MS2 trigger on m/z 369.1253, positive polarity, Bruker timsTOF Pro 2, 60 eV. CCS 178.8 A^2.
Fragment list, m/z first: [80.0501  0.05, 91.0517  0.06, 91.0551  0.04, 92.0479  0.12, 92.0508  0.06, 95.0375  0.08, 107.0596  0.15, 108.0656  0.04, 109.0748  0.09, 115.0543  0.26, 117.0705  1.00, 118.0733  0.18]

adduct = [M+Na]+
neutral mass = 346.1351
formula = C18H22N2O3S
precursor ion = C18H22N2NaO3S+
diagnostic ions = 91.0551 = benzyl/tropylium
smiles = CCS(=O)(=O)Nc1ccc(NC2CCc3ccccc32)cc1OC
name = N-{4-[(2,3-dihydro-1H-inden-1-yl)amino]-2-methoxyphenyl}ethane-1-sulfonamide
